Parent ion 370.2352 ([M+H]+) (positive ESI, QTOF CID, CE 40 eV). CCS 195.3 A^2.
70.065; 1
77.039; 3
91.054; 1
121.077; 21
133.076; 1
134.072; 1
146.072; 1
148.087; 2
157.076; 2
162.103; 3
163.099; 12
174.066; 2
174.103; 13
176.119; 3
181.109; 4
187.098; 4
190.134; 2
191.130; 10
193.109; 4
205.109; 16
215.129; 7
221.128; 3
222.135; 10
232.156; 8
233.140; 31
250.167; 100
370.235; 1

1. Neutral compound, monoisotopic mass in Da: 369.2277
2. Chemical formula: C19H27N7O
3. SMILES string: CNC(=O)c1nc(C)c(C)c(N2CCC(NCc3cc(C4CC4)[nH]n3)C2)n1
